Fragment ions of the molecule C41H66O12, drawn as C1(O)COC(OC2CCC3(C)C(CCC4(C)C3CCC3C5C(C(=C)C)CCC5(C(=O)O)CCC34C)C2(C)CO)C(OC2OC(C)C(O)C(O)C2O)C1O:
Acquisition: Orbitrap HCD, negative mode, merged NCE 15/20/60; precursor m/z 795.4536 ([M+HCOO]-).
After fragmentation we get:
59.0134:27 71.0134:7 85.0293:6 89.0240:10 101.0240:6 471.3464:18 749.4448:100
